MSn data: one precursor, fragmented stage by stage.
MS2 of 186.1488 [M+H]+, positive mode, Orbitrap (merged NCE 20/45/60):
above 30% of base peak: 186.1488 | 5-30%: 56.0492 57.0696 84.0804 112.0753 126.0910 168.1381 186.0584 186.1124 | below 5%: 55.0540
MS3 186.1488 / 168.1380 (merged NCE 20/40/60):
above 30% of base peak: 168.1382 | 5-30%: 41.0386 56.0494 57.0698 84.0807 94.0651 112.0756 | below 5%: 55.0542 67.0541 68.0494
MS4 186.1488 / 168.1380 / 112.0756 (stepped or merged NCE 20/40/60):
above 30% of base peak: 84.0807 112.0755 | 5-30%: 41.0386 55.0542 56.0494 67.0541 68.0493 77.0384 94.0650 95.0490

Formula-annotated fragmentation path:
C10H20NO2+, minus H2O gives C10H18NO+, minus C4H8 gives C6H10NO+
Predicted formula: C10H19NO2. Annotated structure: C1CN(CC(C)C)CCC1C(=O)O.
